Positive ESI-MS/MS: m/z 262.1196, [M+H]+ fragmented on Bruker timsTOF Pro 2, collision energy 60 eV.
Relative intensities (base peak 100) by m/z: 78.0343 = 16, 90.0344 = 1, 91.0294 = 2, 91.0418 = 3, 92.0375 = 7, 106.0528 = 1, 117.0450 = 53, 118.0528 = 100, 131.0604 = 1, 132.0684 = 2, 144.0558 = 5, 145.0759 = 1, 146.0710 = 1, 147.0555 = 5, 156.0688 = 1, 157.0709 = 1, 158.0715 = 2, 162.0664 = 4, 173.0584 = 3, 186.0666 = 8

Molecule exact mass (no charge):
261.1113
Formula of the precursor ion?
C13H16N3O3+
Assigned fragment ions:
118.0528 C7H6N2+; 117.0450 C7H5N2+; 78.0343 C5H4N+
Any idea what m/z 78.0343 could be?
C5H4N+
Precursor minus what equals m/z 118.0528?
C6H10NO3
Elemental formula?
C13H15N3O3
From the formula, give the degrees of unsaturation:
8
Substructures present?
carboxylic acid, amide, pyridine, imidazole
Top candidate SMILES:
CC(C)C(NC(=O)c1ccc2nccn2c1)C(=O)O
What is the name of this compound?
(2S)-2-({imidazo[1,2-a]pyridin-6-yl}formamido)-3-methylbutanoic acid
